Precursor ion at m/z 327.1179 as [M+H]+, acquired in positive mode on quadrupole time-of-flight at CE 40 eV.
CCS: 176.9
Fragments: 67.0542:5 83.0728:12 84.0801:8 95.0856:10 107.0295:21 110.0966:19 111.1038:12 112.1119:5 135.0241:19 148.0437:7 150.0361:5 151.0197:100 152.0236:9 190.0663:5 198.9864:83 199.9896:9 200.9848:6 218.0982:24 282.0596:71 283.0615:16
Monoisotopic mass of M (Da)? 326.1100. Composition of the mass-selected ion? C15H20FN2O3S+. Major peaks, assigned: 282.0596 C13H13FNO3S+; 198.9864 C8H4FO3S+; 135.0241 C8H4FO+; 111.1038 C7H13N+; 110.0966 C7H12N+; 107.0295 C7H4F+; 95.0856 C7H11+; 83.0728 C5H9N+. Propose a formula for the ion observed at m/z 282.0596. C13H13FNO3S+. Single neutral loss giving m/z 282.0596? C2H7N. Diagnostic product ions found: 84.0801 = tetrahydropyridinium (piperidine type). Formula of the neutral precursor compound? C15H19FN2O3S. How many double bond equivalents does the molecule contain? 7. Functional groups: primary amine, sulfonamide, benzene ring, piperidine, furan, aryl fluoride. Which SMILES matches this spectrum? NCCC1CCCCN1S(=O)(=O)c1cc2cc(F)ccc2o1.
